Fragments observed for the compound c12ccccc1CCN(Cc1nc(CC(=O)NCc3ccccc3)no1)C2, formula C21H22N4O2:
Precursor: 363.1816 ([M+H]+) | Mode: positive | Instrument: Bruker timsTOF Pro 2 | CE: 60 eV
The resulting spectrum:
[146.097 100] C10H12N+
[117.070 36] C9H9+
[131.073 25] C9H9N+
[119.086 23] C9H11+
[105.070 19] C8H9+
[91.055 13] C7H7+
[130.066 13] C9H8N+
[144.081 13] C10H10N+
[115.055 11] C9H7+
[129.070 4] C10H9+
Ion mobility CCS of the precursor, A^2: 187.5
